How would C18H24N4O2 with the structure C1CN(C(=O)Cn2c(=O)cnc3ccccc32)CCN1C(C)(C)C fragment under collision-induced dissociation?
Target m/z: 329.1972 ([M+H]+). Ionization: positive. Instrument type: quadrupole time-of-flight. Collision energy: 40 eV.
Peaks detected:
87.0919:73 131.0616:100 143.1549:3 159.0563:87 187.0511:68
